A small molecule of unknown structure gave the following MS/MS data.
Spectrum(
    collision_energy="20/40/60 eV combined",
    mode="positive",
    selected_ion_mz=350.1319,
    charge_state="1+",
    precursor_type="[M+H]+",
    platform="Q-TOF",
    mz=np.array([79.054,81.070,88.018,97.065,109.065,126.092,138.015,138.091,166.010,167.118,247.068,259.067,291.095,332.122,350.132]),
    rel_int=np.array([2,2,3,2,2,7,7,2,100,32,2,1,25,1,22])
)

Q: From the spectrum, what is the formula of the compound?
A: C17H17F2N3O3
Q: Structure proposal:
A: CNC(=O)C12CCOCC1CN(C(=O)c1c(F)cc(C#N)cc1F)C2
